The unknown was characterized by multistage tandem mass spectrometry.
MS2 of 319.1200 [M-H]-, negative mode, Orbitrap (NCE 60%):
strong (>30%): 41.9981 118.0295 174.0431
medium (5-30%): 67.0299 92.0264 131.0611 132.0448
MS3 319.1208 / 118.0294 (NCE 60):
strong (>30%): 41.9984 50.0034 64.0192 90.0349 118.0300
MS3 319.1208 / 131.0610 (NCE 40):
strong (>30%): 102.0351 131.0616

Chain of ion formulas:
C18H15N4O2-, minus C11H11N3O gives C7H4NO-
C18H15N4O2-, minus C10H8N2O2 gives C8H7N2-
FORMULA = C18H16N4O2
SMILES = c12ccccc1c(CC(=O)NCc1nc3ccccc3n1C)no2
